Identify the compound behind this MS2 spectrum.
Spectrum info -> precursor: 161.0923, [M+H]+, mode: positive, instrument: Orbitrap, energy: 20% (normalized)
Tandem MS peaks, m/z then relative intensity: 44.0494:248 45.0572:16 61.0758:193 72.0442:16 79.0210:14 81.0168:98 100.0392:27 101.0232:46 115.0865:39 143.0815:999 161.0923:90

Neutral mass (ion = [M+H]+): 161.0923 - 1.0073 = 160.0850 Da.
Within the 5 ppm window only C6H12N2O3 is returned (error +1.4 ppm, RDBE 2).
Product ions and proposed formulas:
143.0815 C6H11N2O2+, loss of water (H2O)
115.0865 C5H11N2O+, loss of formic acid (or H2O + CO) (CH2O2)
101.0232 C4H5O3+, loss of C2H8N2
61.0758 C2H9N2+, loss of C4H4O3
44.0494 C2H6N+, loss of C4H7NO3
Structural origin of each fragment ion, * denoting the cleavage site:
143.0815 *C(=O)CCC(=O)NN(C)C
115.0865 *CCC(=O)NN(C)C
101.0232 *C(=O)CCC(=O)O
61.0758 *NN(C)C
These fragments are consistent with Daminozide, C6H12N2O3 (C(=O)(O)CCC(=O)NN(C)C).
